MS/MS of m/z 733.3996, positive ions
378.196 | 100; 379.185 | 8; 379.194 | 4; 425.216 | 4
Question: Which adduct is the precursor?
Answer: [2M+Na]+
Question: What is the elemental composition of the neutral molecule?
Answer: C21H26FN3O
Question: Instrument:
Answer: Bruker timsTOF Pro 2
Question: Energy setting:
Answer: 60 eV
Question: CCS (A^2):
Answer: 272.9
